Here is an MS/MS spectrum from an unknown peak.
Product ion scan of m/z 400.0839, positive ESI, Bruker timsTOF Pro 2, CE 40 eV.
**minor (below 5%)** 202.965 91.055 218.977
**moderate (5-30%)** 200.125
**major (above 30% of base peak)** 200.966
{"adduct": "[M+H]+", "neutral_mass": "399.0758", "precursor_ion": "C17H21BrF2N3O+", "formula": "C17H20BrF2N3O", "groups": "amide, benzene ring, pyrazole, aryl bromide", "smiles": "CCc1n[nH]c(C(=O)N(C)C(CCc2ccccc2)C(F)F)c1Br"}
